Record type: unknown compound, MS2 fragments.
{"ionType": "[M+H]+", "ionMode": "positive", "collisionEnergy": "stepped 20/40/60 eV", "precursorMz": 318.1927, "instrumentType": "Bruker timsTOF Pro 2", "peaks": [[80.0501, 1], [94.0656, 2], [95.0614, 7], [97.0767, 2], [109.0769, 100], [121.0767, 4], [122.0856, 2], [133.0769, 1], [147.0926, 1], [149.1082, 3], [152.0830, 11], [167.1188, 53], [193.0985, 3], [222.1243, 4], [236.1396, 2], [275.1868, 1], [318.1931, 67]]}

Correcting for [M+H]+, the parent compound comes out at 318.1927 - 1.0073 = 317.1854 Da.
Elemental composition C16H23N5O2 (+0.8 ppm, RDBE 8), picked from 15 formulas within 10 ppm.
Consistent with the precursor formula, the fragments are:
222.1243 C11H16N3O2+, loss of C5H8N2
193.0985 C10H13N2O2+, loss of C6H11N3
167.1188 C9H15N2O+, loss of C7H9N3O
152.0830 C7H10N3O+, loss of C9H14N2O
121.0767 C7H9N2+, loss of C9H15N3O2
109.0769 C6H9N2+, loss of C10H15N3O2
95.0614 C5H7N2+, loss of C11H17N3O2
Assign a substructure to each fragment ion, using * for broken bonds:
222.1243 *CNC(=O)C1CCCOC1c1ccnn1C
193.0985 *C(=O)C1CCCOC1c1ccnn1C
167.1188 *C1CCCOC1c1ccnn1C
152.0830 *C(=O)NCc1cc(C)nn1C
Verdict: C1CCC(C(=O)NCc2cc(C)nn2C)C(c2ccnn2C)O1 (formula C16H23N5O2).
